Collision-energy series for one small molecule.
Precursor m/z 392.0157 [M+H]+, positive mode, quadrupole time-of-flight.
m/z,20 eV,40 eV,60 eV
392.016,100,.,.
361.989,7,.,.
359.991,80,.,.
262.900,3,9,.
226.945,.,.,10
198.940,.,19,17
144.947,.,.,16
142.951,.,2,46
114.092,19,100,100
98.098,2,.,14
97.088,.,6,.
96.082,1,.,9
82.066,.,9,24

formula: C14H18BrNO5S
smiles: CC1CN(S(=O)(=O)c2ccc(C(=O)O)cc2Br)CCC1OC
